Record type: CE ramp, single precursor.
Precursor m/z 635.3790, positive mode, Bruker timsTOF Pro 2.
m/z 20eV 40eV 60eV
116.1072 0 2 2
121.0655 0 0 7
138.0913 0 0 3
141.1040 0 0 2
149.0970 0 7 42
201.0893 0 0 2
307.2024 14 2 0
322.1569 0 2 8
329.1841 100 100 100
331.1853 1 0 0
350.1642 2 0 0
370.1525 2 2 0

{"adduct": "[2M+Na]+", "fragments": "329.1841 C17H26N2NaO3+; 149.0970 C10H13O+", "formula": "C17H26N2O3", "smiles": "CCOc1ccc(C(C)NC(=O)NCC2CCCC2O)cc1"}
